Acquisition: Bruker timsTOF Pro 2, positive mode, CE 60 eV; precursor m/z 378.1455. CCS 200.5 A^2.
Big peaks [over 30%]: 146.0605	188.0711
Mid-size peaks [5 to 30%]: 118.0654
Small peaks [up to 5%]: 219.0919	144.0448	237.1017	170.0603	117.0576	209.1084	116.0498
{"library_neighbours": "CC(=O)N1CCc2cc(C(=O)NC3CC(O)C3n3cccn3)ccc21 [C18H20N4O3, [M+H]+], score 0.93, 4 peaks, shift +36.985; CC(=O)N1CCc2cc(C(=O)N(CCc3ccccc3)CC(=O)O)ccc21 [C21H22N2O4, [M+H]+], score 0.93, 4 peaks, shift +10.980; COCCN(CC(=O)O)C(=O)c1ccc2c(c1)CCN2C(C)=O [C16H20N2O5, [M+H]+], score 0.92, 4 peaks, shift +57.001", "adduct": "[M+H-NH3]+", "neutral_mass": "394.1641", "formula": "C21H22N4O4", "fragments": "188.0711 C11H10NO2+, 146.0605 C9H8NO+, 118.0654 C8H8N+", "smiles": "CC(=O)N1CCc2cc(C(=O)Nc3cccc(C(=O)N(C)CC(N)=O)c3)ccc21"}
